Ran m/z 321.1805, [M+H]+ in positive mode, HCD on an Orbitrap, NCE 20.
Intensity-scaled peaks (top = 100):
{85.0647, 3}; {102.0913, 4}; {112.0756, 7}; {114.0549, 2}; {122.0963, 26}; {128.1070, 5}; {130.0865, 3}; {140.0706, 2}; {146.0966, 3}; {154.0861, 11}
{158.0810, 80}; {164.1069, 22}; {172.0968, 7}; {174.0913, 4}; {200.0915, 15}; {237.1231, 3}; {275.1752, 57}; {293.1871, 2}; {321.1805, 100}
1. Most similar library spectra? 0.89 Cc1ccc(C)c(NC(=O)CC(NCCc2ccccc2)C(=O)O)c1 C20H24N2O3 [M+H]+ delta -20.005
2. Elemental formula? C17H24N2O4
3. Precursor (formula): C17H25N2O4+
4. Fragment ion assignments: 275.1752 C16H23N2O2+, 158.0810 C7H12NO3+, 122.0963 C8H12N+
5. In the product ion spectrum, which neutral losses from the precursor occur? CH2O2 (formic acid (or H2O + CO)) to 275.1752
6. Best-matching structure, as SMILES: CCc1ccccc1NC(=O)CC(NCC1CCCO1)C(=O)O
